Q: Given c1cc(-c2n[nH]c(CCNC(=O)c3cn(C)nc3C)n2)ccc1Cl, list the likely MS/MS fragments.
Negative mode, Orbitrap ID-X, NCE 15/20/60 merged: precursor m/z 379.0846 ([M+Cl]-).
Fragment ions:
ions <- data.frame(m_z = c(41.998, 156.056, 192.033, 204.033, 343.108),
  height = c(3, 2, 85, 6, 100),
  ann = c("CNO-", "C9H6N3-", "C9H7ClN3-", "C10H7ClN3-", "C16H16ClN6O-"))
